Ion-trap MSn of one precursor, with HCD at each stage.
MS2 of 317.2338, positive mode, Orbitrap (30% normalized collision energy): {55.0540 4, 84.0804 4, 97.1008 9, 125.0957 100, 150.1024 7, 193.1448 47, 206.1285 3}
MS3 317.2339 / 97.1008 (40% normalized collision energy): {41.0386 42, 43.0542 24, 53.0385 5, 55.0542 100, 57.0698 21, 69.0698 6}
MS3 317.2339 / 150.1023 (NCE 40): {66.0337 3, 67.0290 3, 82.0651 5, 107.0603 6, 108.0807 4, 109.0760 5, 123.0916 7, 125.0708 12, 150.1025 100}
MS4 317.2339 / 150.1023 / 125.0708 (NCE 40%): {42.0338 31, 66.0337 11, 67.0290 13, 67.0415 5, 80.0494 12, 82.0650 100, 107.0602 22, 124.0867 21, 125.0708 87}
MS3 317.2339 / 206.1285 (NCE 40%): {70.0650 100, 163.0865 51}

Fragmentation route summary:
C18H29N4O+, minus C11H16N4O gives C7H13+
C18H29N4O+, minus C10H17NO gives C8H12N3+
adduct	[M+H]+
formula	C18H28N4O
smiles	Cc1cc(C)nc(N2CCN(C(=O)C3C(C)(C)C3(C)C)CC2)n1
